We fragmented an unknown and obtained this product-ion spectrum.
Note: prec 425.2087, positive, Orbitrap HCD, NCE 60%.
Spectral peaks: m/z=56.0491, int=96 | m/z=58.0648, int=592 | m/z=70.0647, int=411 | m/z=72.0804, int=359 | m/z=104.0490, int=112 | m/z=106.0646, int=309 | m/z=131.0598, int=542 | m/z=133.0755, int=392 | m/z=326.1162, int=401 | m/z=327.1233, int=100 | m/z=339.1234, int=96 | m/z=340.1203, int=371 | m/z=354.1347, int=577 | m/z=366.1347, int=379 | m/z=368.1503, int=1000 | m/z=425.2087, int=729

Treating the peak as [M+H]+ leaves a neutral of 425.2087 - 1.0073 = 424.2014 Da.
My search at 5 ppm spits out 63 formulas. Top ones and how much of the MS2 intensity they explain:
C25H24N6O +0.6 ppm, 100%
C21H29FN2O6 +1.1 ppm, 100%
C25H32N2S2 +1.7 ppm, 100%
C17H28N8O3S +2.2 ppm, 94%
Equally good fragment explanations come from C25H24N6O and C25H32N2S2. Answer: C25H24N6O, with +0.6 ppm error and RDBE 17.
So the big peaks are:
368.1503 C22H18N5O+, loss of C3H7N
354.1347 C21H16N5O+, loss of C4H9N
326.1162 C20H14N4O+, loss of C5H11N2
70.0647 C4H8N+, loss of C21H17N5O
58.0648 C3H8N+, loss of C22H17N5O
Proposed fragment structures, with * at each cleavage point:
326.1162 *c1ccc2nc(-c3ccc4nc(-c5cccc(O)c5)[nH]c4c3)[nH]c2c1
This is meta-Hoechst (C25H24N6O): CN1CCN(c2ccc3nc(-c4ccc5nc(-c6cccc(O)c6)[nH]c5c4)[nH]c3c2)CC1
